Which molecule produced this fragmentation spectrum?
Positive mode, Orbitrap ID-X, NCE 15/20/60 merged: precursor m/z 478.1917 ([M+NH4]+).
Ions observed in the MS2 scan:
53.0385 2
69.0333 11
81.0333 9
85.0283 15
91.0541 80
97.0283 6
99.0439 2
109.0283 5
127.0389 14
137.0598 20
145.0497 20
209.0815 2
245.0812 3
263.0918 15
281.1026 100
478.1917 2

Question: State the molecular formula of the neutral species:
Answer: C20H28O12
Question: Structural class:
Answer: Carbohydrates and carbohydrate conjugates
Question: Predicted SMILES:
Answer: O=C(Cc1ccccc1)OCC1OC(OC2OC(CO)C(O)C(O)C2O)C(O)C(O)C1O
